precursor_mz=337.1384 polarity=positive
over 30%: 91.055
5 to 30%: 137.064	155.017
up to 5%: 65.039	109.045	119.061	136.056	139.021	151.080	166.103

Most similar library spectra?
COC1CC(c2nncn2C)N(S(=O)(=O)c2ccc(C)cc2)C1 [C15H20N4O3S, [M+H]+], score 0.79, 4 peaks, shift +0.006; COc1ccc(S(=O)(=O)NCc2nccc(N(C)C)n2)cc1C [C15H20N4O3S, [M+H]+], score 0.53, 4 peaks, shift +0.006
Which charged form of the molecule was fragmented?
[M+H]+
Possible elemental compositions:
C17H21FN2O2S (+1.0 ppm), C14H19F3N2O4 (+4.3 ppm), C14H25O7P (-7.9 ppm), C13H17FN8S (+9.0 ppm); 64 CHNOPSFCl formulas within 10 ppm
What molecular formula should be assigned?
C17H21FN2O2S
Assign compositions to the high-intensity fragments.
166.103 C10H13FN+, 155.017 C7H7O2S+, 136.056 C8H7FN+, 91.055 C7H7+
Elucidated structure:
Cc1ccc(S(=O)(=O)NCC(c2cccc(F)c2)N(C)C)cc1
MS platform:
Bruker timsTOF Pro 2
Collision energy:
40 eV
Collision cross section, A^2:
178.1
